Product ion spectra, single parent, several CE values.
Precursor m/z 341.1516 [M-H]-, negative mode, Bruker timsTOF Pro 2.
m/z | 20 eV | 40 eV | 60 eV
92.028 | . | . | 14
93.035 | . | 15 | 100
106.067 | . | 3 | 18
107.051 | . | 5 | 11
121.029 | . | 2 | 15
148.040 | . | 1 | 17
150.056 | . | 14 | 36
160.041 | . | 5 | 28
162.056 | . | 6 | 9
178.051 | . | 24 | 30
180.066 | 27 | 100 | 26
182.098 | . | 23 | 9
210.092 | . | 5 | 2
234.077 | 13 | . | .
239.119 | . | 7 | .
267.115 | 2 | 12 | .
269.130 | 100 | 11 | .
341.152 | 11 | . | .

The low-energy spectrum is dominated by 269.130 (C16H17N2O2-), the high-energy spectrum by 93.035 (C6H5O-).
FRAGMENTS	269.130 C16H17N2O2-; 267.115 C16H15N2O2-; 234.077 C12H12NO4-; 180.066 C9H10NO3-; 178.051 C9H8NO3-; 160.041 C9H6NO2-; 150.056 C8H8NO2-; 148.040 C8H6NO2-
FORMULA	C19H22N2O4
SMILES	Cc1cccc(NC(=O)C(C)Oc2cccc(C(=O)NCCO)c2)c1
